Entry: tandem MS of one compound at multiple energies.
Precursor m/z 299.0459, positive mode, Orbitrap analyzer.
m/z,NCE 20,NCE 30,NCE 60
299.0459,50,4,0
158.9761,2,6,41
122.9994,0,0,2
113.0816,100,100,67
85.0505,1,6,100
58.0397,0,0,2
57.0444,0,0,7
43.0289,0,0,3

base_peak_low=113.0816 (C4H9N4+); base_peak_high=85.0505 (C2H5N4+)
Precursor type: [M+H]+. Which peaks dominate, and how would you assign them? 158.9761 C7H5Cl2+, 113.0816 C4H9N4+, 85.0505 C2H5N4+. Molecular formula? C12H12Cl2N4O. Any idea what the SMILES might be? CCn1cnnc1NC(=O)Cc1ccc(Cl)c(Cl)c1.
